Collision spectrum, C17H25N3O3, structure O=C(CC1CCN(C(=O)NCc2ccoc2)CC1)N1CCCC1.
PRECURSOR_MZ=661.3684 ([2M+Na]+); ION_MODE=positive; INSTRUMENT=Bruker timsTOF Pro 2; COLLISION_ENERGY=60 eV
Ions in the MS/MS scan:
m/z	Intensität %	Zuordnung
342.1796	100	C17H25N3NaO3+
334.1161	10
219.1477	52	C11H20N2NaO+
180.0629	5
165.1017	4	C9H13N2O+
165.0991	3	C7H14N2NaO+
109.0770	38	C6H9N2+
109.0738	5	C4H10N2Na+
81.0450	6	C4H5N2+
